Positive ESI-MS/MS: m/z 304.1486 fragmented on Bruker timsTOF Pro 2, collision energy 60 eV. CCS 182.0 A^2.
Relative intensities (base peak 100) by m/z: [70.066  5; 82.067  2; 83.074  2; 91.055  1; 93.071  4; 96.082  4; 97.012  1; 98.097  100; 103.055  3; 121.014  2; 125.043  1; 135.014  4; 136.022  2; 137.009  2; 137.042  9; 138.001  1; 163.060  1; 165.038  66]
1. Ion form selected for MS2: [M+H]+
2. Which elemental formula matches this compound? C16H21N3OS
3. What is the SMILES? CN(Cc1nnc(-c2cc3c(s2)CCCC3)o1)CC1CC1
